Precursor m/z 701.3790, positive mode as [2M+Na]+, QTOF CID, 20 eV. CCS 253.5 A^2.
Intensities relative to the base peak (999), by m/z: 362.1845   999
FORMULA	C20H25N3O2
FRAGMENTS	362.1845 C20H25N3NaO2+
